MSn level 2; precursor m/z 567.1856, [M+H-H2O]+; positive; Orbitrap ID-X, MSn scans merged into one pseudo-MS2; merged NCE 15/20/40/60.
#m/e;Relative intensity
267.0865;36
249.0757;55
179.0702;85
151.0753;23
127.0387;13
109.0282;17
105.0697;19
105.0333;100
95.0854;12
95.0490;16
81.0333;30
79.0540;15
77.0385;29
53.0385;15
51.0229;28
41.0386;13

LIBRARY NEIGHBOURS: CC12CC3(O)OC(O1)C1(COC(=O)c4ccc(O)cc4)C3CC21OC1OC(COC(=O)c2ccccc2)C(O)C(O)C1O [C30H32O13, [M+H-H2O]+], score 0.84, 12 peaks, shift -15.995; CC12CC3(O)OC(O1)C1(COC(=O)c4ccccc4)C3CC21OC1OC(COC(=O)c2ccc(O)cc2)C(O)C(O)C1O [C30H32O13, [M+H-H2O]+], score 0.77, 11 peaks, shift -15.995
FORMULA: C30H32O12
CLASS: Prenol lipids / Terpene glycosides
NP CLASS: Terpenoids > Monoterpenoids
GROUPS: ester, alcohol, glycoside, benzene ring
SMILES: CC12CC3(O)OC(O1)C1(COC(=O)c4ccccc4)C3CC21OC1OC(COC(=O)c2ccccc2)C(O)C(O)C1O
NAME: Benzoylpaeoniflorin
MAIN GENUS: Paeonia
